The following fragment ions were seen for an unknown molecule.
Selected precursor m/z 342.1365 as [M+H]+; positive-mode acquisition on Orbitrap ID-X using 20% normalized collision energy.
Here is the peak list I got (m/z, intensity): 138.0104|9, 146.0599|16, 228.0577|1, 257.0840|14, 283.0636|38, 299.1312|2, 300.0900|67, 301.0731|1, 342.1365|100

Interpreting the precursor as [M+H]+ gives M = 342.1365 - 1.0073, i.e. 341.1292 Da.
Of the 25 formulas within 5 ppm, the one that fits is C19H20ClN3O (-0.8 ppm, RDBE 11).
Explaining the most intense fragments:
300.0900 C16H15ClN3O+, loss of propene (C3H6)
283.0636 C16H12ClN2O+, loss of C3H9N
257.0840 C15H14ClN2+, loss of C4H7NO
146.0599 C9H8NO+, loss of C10H13ClN2
138.0104 C7H5ClN+, loss of C12H16N2O
Bond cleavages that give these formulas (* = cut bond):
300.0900 *NC(=O)N1CC(c2ccccc2)C(c2ccc(Cl)cc2)=N1
283.0636 *C(=O)N1CC(c2ccccc2)C(c2ccc(Cl)cc2)=N1
257.0840 *N1CC(c2ccccc2)C(c2ccc(Cl)cc2)=N1
138.0104 *N=C(*)c1ccc(Cl)cc1
The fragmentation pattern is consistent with CC(C)NC(=O)N1CC(c2ccccc2)C(c2ccc(Cl)cc2)=N1, formula C19H20ClN3O.
